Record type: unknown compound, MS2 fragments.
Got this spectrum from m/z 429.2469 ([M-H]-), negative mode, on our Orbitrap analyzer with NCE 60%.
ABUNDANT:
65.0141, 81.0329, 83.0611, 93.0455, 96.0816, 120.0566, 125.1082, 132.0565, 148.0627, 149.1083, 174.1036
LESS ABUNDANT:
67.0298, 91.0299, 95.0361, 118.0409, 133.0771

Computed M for [M-H]-: 429.2469 + 1.0073 = 430.2542
38 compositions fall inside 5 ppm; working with C19H30N10O2 (-2.7 ppm; RDBE 10).
Fragment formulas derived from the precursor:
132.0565 C7H6N3-, loss of C12H23N7O2
120.0566 C6H6N3-, loss of C13H23N7O2
93.0455 C5H5N2-, loss of C14H24N8O2
81.0329 C3H3N3-, loss of C16H26N7O2
65.0141 C3HN2-, loss of C16H28N8O2
Matched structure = BTTAA, C19H30N10O2, CC(C)(C)n1cc(CN(Cc2cn(CC(=O)O)nn2)Cc2cn(C(C)(C)C)nn2)nn1
